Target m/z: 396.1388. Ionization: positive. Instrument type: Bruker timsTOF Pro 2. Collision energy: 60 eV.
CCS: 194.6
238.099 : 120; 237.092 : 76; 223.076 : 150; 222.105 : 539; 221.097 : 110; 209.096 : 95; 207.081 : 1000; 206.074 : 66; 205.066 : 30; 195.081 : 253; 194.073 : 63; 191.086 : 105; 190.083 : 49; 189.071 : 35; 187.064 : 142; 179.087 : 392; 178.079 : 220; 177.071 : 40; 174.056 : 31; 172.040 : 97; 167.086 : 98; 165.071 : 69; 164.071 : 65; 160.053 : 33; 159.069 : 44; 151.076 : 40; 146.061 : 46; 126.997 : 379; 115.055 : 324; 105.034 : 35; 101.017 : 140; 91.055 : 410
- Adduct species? [M+H]+
- Monoisotopic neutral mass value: 395.1304
- Which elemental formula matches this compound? C21H21N3O3S
- MS2 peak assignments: 207.081 C15H11O+, 179.087 C14H11+, 91.055 C7H7+
- Diagnostic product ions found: 91.055 = benzyl/tropylium
- Which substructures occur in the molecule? methoxy; urea; benzene ring; thiazole
- Report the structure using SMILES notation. COc1cc2c(cc1OC)C(c1ccccc1)N(C(=O)Nc1nccs1)CC2
